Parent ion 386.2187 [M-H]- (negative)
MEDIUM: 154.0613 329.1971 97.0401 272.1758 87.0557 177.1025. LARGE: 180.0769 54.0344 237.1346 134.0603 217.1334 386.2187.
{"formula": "C20H29N5O3", "fragments": "237.1346 C11H17N4O2-, 217.1334 C13H17N2O-, 180.0769 C8H10N3O2-, 134.0603 C8H8NO-, 54.0344 C3H4N-", "rdbe": "9", "smiles": "COc1ccccc1N1CCN(CCCNc2cc(=O)n(C)c(=O)n2C)CC1", "name": "urapidil", "instrument": "Orbitrap ID-X", "collision_energy": "NCE 45"}
